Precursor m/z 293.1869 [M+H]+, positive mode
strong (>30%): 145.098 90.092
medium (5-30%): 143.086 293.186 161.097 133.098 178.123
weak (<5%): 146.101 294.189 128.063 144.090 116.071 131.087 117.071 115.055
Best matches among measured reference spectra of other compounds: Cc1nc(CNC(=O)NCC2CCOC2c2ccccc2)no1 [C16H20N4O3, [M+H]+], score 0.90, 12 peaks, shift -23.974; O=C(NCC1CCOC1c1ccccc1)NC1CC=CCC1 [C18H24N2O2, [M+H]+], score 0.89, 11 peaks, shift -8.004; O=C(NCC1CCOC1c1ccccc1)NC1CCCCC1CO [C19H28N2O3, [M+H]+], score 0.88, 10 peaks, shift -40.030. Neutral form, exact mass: 292.1787. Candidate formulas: C15H29ClO3 (-3.1 ppm), C16H24N2O3 (+3.2 ppm), C14H21FN6 (-5.3 ppm); 14 CHNOPSFCl formulas within 10 ppm. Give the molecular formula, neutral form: C16H24N2O3. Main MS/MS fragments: 145.098 C6H13N2O2+, 143.086 C11H11+, 90.092 C4H12NO+. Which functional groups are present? alcohol, urea, benzene ring. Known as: 3-[(2S)-1-hydroxybutan-2-yl]-1-[(2-phenyloxolan-3-yl)methyl]urea. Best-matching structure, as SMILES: CCC(CO)NC(=O)NCC1CCOC1c1ccccc1. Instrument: Bruker timsTOF Pro 2. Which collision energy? 20 eV. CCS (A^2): 170.7.
